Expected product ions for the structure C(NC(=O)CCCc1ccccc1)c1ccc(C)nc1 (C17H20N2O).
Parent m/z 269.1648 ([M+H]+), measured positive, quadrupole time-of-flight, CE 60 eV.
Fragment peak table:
# Mass|height
106.065|100
107.073|69
91.054|66
77.039|66
121.076|56
94.065|35
79.054|32
92.050|18
93.057|15
78.037|15
145.077|9
128.062|9
159.092|6
149.071|6
129.070|5
80.050|4
127.055|4
CCS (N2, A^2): 159.0
